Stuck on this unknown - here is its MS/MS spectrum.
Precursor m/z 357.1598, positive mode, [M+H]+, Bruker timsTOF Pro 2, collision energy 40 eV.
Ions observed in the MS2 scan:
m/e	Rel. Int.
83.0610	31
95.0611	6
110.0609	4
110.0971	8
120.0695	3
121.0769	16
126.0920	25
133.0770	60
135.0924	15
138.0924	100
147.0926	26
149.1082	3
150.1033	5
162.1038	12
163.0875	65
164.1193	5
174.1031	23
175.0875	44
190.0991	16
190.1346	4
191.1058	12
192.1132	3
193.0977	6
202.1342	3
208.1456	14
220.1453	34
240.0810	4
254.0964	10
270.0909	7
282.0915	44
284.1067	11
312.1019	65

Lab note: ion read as [M+H]+, so M = 357.1598 - 1.0073 = 356.1525 Da.
Formula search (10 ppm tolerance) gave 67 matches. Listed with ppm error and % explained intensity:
C23H20N2O2 +0.1 ppm, 100%
C14H22FN6O2P -0.2 ppm, 100%
C13H18F2N8O2 +1.3 ppm, 100%
C15H24N4O4S +2.0 ppm, 100%
C16H17FN8O +4.5 ppm, 100%
Same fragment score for C15H24N4O4S and C23H20N2O2; reported formula C15H24N4O4S (error +2.0 ppm, RDBE 6).
The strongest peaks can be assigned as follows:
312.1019 C13H18N3O4S+, loss of dimethylamine or ethylamine (C2H7N)
175.0875 C10H11N2O+, loss of C5H14N2O3S
163.0875 C9H11N2O+, loss of C6H14N2O3S
138.0924 C8H12NO+, loss of C7H13N3O3S
133.0770 C8H9N2+, loss of C7H16N2O4S
Assigned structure CCN1C(=O)CCC(CNS(=O)(=O)C2COC2)C1c1nccn1C; molecular formula C15H24N4O4S.
